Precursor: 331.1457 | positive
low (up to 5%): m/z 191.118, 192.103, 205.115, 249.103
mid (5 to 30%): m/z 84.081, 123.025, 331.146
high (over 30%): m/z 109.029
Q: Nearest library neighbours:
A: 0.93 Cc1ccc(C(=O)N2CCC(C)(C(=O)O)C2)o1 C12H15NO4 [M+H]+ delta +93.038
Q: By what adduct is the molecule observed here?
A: [M+H]+
Q: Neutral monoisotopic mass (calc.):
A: 330.1380
Q: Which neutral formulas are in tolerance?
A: C18H19FN2O3 (+1.4 ppm), C14H23F4O2P (+3.8 ppm), C11H24F2N4OS2 (+7.5 ppm); 57 CHNOPSFCl formulas within 10 ppm
Q: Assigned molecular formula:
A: C18H19FN2O3
Q: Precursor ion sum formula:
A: C18H20FN2O3+
Q: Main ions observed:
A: 123.025 C7H4FO+, 109.029 C6H5O2+, 84.081 C5H10N+
Q: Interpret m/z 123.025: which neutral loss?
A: C11H16N2O2
Q: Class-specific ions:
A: 84.081 = tetrahydropyridinium (piperidine type)
Q: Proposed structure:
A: Cc1occc1C(=O)N1CCC(NC(=O)c2ccc(F)cc2)CC1
Q: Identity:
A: 4-fluoro-N-[1-(2-methylfuran-3-carbonyl)piperidin-4-yl]benzamide
Q: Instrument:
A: Bruker timsTOF Pro 2
Q: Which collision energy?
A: 20 eV
Q: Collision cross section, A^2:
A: 179.1
